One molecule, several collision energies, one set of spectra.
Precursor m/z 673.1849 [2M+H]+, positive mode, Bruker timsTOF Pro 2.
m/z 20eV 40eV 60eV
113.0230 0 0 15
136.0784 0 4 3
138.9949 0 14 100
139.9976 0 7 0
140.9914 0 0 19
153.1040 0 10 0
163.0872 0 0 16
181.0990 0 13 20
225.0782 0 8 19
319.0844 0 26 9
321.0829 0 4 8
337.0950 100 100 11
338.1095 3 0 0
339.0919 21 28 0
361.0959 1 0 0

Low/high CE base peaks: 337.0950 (C16H18ClN2O4+) / 138.9949 (C7H4ClO+).
Which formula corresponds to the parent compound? C16H17ClN2O4
Molecular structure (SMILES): O=C(c1cccc(Cl)c1)N1CCN(C(=O)C2(C(=O)O)CC2)CC1
